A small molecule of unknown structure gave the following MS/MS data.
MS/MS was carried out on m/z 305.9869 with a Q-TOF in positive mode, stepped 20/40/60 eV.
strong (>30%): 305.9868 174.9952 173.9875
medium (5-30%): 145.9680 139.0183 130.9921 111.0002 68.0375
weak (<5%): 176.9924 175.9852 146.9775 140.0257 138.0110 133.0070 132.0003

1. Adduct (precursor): [M+H]+
2. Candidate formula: C10H9Cl2N3O2S
3. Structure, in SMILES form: CN(c1cc(Cl)cc(Cl)c1)S(=O)(=O)c1cn[nH]c1
